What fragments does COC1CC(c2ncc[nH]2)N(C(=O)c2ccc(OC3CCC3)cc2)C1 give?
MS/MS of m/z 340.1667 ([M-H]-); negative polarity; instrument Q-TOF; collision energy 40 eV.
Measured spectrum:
Abundant, > 30 %: 105.046 [C6H5N2-], 117.046 [C7H5N2-], 118.030 [C7H4NO-], 133.065 [C9H9O-], 190.087 [C11H12NO2-]
Less abundant, 5–30 %: 117.022 [C7H3NO-], 132.057 [C7H6N3-], 144.045 [C9H6NO-], 172.076 [C11H10NO-], 252.077 [C14H10N3O2-], 280.110 [C16H14N3O2-], 308.140 [C18H18N3O2-]
CCS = 191.1
